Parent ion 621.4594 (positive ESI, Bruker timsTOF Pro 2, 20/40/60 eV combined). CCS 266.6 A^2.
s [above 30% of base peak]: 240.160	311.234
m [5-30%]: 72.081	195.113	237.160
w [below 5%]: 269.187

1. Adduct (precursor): [2M+H]+
2. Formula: C17H30N2O3
3. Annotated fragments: 311.234 C17H31N2O3+, 269.187 C14H25N2O3+, 240.160 C13H22NO3+, 237.160 C13H21N2O2+, 195.113 C10H15N2O2+, 72.081 C4H10N+
4. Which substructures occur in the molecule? amide; lactam; piperidine
5. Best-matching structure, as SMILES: N1(C(C)C)CC(C(=O)N2CCC(OCC(C)C)CC2)CC1=O
